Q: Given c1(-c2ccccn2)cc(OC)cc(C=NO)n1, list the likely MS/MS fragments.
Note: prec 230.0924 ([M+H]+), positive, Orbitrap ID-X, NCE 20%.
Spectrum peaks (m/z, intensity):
large (above 30% of base peak): 230.0924
medium (5-30%): 186.0787
small (below 5%): 212.0819
